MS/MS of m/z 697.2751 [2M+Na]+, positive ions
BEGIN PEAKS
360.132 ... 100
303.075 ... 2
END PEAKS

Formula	C19H19N3O3
Smiles	CC(=O)Nc1cccc(C(=O)Nc2ccccc2C(=O)NC2CC2)c1
Instrument	Bruker timsTOF Pro 2
Collision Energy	40 eV
Ccs	246.7
